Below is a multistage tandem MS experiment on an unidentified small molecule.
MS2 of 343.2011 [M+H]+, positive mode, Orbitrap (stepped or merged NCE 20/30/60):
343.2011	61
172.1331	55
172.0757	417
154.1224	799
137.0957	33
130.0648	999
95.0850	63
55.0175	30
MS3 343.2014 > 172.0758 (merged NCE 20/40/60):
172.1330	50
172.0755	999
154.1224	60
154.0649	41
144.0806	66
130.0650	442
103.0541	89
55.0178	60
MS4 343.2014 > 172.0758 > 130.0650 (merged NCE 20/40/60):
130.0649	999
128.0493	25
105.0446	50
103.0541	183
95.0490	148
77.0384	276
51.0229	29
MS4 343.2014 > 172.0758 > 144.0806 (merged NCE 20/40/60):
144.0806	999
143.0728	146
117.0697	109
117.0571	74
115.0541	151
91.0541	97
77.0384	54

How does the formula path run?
C20H27N2O3+ -(C9H17NO2)-> C11H10NO+ -(C2H2O)-> C9H8N+
C20H27N2O3+ -(C9H17NO2)-> C11H10NO+ -(CO)-> C10H10N+
FORMULA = C20H26N2O3
SMILES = O=C(O)CC1(CNC(=O)CCc2c[nH]c3ccccc23)CCCCC1
